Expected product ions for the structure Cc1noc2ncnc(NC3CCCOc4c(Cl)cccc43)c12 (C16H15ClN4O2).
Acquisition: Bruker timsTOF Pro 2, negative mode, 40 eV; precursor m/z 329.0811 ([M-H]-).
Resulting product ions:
94.0412	26
106.0415	203
121.0402	21
122.0363	165
126.9956	79
147.0310	96
148.0392	999
149.0468	498
161.0457	27
179.0267	22
187.0619	28
224.0705	33
